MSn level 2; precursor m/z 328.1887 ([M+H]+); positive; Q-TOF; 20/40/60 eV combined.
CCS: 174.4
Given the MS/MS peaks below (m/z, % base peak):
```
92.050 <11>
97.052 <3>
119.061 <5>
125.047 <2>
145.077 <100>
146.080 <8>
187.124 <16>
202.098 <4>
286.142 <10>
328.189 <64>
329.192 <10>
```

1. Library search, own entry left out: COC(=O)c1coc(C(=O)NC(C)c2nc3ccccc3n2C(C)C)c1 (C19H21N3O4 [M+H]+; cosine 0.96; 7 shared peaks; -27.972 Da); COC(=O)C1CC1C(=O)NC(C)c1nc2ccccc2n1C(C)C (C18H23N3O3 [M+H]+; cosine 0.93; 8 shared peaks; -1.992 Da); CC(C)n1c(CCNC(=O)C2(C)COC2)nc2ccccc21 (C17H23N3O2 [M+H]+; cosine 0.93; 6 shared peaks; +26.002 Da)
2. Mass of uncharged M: 327.1808
3. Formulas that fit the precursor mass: C18H24F3NO (+1.3 ppm), C16H21N7O (+2.0 ppm), C16H29N3S2 (+3.5 ppm), C15H31ClFNOS (+4.7 ppm), C20H25NO3 (-6.2 ppm); 31 CHNOPSFCl formulas within 10 ppm
4. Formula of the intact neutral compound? C16H21N7O
5. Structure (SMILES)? CC(NC(=O)Cn1cnc(N)n1)c1nc2ccccc2n1C(C)C
6. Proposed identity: 2-(3-amino-1H-1,2,4-triazol-1-yl)-N-{1-[1-(propan-2-yl)-1H-1,3-benzodiazol-2-yl]ethyl}acetamide
